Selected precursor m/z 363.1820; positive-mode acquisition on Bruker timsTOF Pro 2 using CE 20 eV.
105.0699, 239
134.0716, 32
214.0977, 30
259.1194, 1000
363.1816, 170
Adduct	[M+H]+
Neutral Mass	362.1743
Candidate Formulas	C12H24FN8O2P (+0.9 ppm), C21H22N4O2 (+1.2 ppm), C17H31Cl2F3 (-2.1 ppm), C15H30ClF3N2S (-6.4 ppm), C11H25F3N6O2S (+9.8 ppm); 68 CHNOPSFCl formulas within 10 ppm
Formula	C21H22N4O2
Fragments	259.1194 C13H15N4O2+, 134.0716 C7H8N3+, 105.0699 C8H9+
Smiles	CC(c1ccccc1)n1c(NC(=O)C2CCCC(=O)N2)nc2ccccc21
Name	(2R)-6-oxo-N-[1-(1-phenylethyl)-1H-1,3-benzodiazol-2-yl]piperidine-2-carboxamide
